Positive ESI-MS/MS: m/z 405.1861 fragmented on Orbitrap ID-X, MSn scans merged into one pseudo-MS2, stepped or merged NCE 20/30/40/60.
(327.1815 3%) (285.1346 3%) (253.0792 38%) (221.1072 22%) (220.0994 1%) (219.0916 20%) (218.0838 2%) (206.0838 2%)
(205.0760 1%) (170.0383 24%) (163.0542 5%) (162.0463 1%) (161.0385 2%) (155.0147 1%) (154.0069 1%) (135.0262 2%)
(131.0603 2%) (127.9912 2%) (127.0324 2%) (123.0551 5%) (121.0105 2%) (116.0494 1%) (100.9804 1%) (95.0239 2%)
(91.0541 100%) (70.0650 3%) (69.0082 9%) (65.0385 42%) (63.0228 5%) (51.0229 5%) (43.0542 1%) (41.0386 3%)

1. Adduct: [M+H]+
2. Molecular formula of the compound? C22H24N6S
3. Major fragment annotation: 253.0792 C15H13N2S+, 221.1072 C15H13N2+, 219.0916 C15H11N2+, 91.0541 C7H7+
4. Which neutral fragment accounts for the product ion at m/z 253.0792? C7H12N4
5. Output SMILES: c1ccc(Cn2c(CSc3nnnn3C3CCCCC3)nc3ccccc32)cc1
